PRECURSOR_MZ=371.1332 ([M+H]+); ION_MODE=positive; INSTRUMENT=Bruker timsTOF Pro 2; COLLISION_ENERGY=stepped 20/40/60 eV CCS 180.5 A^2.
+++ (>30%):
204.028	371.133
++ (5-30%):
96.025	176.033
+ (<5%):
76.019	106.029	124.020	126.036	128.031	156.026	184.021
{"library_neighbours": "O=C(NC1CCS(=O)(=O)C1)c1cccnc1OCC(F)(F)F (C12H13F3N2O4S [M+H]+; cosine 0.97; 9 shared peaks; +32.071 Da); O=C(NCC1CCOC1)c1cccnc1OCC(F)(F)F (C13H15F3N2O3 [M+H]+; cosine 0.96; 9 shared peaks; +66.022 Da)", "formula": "C16H17F3N4O3", "groups": "amide; pyridine; piperidine; trifluoromethyl", "smiles": "C1CN(C(=O)c2cccnc2OCC(F)(F)F)CCC1c1nc(C)no1", "name": "3-[4-(3-methyl-1,2,4-oxadiazol-5-yl)piperidine-1-carbonyl]-2-(2,2,2-trifluoroethoxy)pyridine"}
